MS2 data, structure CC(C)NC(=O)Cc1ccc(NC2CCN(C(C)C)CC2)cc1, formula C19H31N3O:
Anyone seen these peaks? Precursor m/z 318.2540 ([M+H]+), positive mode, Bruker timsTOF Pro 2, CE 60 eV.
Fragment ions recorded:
+++, over 30% at m/z 84.082 [C5H10N+]	106.066 [C7H8N+]	126.128 [C8H16N+].
++, 5 to 30% at m/z 82.065 [C5H8N+]	132.081 [C9H10N+].
+, up to 5% at m/z 72.082 [C4H10N+]	83.074 [C5H9N+]	112.113 [C7H14N+]	134.060 [C8H8NO+].
